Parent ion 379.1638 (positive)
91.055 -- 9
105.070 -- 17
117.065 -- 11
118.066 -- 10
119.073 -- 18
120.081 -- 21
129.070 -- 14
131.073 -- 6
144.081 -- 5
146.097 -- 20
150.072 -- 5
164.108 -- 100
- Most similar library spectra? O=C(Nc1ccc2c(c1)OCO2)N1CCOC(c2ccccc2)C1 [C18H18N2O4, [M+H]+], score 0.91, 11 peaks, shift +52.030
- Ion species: [M+H]+
- Possible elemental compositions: C17H22F4N2O3 (-0.3 ppm), C10H22F4N8OS (-2.2 ppm), C20H21F3N2O2 (+2.7 ppm), C12H25F3N4O4S (+4.4 ppm); 102 CHNOPSFCl formulas within 10 ppm
- Formula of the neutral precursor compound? C20H21F3N2O2
- DBE: 10
- Connectivity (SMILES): c1cccc(C2CN(C(=O)NCCc3ccccc3C(F)(F)F)CCO2)c1
- Give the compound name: 2-phenyl-N-{2-[2-(trifluoromethyl)phenyl]ethyl}morpholine-4-carboxamide
- Instrument: Bruker timsTOF Pro 2
- CE: 40 eV
- CCS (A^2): 183.6
